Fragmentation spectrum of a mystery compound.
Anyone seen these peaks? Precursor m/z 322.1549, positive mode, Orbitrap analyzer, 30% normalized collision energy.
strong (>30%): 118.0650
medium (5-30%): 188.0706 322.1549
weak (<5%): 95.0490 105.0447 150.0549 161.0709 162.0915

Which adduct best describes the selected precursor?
[M+H]+
Top-ranked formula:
C19H19N3O2
Compound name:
3-(2-oxo-1-pyrrolidinyl)-N'-(1-phenylethylidene)benzohydrazide
Assigned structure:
CC(=NNC(=O)c1cccc(N2CCCC2=O)c1)c1ccccc1
